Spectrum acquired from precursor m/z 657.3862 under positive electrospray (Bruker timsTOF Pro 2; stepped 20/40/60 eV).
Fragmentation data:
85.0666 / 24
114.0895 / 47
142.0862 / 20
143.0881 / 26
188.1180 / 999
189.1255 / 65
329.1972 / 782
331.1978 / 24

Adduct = [2M+H]+
Neutral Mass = 328.1899
Formula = C18H24N4O2
Smiles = CC(C)(C)C(=O)NCC(=O)Nc1cc(CCc2ccccc2)n[nH]1
